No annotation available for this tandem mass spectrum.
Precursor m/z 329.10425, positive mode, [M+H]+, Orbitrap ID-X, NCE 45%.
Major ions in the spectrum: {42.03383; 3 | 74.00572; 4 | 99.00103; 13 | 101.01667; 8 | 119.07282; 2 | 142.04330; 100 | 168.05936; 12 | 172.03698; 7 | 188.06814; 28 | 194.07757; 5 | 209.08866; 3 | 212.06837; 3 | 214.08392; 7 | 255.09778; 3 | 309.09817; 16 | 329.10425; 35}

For [M+H]+ the neutral molecule weighs 329.10425 - 1.0073 = 328.0970.
Formula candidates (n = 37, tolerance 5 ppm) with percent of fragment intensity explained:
C14H15F3N4S +0.1 ppm, 100%
C9H21N4O5PS -0.2 ppm, 93%
C12H12N10S +0.8 ppm, 91%
C9H13FN10OS -2.7 ppm, 89%
The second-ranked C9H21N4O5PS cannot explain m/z 309.09817, whereas C14H15F3N4S assigns it as C14H15F2N4S+.
Best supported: C14H15F3N4S, mass error +0.1 ppm, RDBE 8.
MS2 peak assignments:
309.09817 C14H15F2N4S+, loss of hydrogen fluoride (FH)
214.08392 C11H11F3N+, loss of C3H5N3S
194.07757 C11H10F2N+, loss of C3H6FN3S
188.06814 C9H9F3N+, loss of C5H7N3S
172.03698 C8H5F3N+, loss of C6H11N3S
168.05936 C7H10N3S+, loss of C7H6F3N
142.04330 C5H8N3S+, loss of C9H8F3N
101.01667 C3H5N2S+, loss of C11H11F3N2
99.00103 C3H3N2S+, loss of C11H13F3N2
Candidate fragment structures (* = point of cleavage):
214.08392 *CCN(CC*)c1cccc(C(F)(F)F)c1
168.05936 *CCN(CC*)c1nnc(C)s1
101.01667 *c1nnc(C)s1
99.00103 *c1nnc(C)s1
Candidate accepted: C1CN(c2nnc(C)s2)CCN1c1cccc(C(F)(F)F)c1, C14H15F3N4S.
